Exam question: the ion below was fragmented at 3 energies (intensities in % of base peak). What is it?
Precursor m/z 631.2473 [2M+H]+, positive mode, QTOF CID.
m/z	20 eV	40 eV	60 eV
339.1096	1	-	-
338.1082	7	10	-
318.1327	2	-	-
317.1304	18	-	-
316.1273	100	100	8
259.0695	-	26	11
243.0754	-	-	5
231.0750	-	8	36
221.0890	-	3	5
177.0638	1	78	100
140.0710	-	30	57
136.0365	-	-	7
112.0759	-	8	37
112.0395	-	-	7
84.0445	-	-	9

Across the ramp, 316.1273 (C14H17F3N3O2+) is the base peak at the low end and 177.0638 (C7H8F3N2+) at the high end.
Fragment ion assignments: 316.1273 C14H17F3N3O2+; 177.0638 C7H8F3N2+; 140.0710 C7H10NO2+; 112.0759 C6H10NO+. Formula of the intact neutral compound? C14H16F3N3O2. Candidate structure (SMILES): CCN1CC(C(=O)N(CC(F)(F)F)c2ccccn2)CC1=O.
